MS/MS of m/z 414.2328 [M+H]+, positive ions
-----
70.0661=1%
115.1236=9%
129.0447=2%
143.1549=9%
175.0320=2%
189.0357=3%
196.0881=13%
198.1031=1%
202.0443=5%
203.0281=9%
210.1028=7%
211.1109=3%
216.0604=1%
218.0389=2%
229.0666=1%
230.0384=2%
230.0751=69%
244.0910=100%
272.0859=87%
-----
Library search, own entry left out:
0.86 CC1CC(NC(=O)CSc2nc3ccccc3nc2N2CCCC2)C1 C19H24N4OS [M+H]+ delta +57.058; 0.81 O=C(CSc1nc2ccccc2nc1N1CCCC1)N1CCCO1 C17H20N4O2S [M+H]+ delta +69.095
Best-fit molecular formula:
C22H31N5OS
What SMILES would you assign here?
CCN(CC)C1CCN(C(=O)CSc2nc3ccccc3nc2N2CCCC2)C1
Record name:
1-[3-(diethylamino)pyrrolidin-1-yl]-2-{[3-(pyrrolidin-1-yl)quinoxalin-2-yl]sulfanyl}ethan-1-one
Which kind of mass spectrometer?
Bruker timsTOF Pro 2
CE:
40 eV
CCS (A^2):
207.6
